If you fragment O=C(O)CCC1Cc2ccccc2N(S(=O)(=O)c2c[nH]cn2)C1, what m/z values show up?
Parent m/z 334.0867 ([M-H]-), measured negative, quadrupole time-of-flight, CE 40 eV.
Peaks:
129.985|100 [C3H2N2O2S-]  82.018|96  66.023|25 [C3H2N2-]  65.016|6 [C3HN2-]
Ion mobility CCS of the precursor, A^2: 167.8
